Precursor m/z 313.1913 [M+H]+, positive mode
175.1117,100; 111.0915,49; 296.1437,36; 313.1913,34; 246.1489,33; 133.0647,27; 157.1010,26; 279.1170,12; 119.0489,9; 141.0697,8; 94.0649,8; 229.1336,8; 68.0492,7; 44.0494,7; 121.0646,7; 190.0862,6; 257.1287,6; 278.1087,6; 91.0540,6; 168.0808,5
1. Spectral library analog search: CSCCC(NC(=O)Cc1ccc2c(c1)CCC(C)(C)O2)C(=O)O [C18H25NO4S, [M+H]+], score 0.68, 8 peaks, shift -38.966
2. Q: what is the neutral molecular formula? C19H24N2O2
3. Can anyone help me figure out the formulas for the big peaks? 246.1489 C15H20NO2+, 175.1117 C12H15O+, 157.1010 C12H13+, 141.0697 C11H9+, 133.0647 C9H9O+, 119.0489 C8H7O+, 111.0915 C6H11N2+, 94.0649 C6H8N+
4. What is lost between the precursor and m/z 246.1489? C4H5N
5. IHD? 9
6. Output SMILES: O=C(Cc1ccc2c(c1)CCC(C)(C)O2)NCCn1cccc1
7. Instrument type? Orbitrap ID-X
8. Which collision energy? stepped or merged NCE 20/30/60
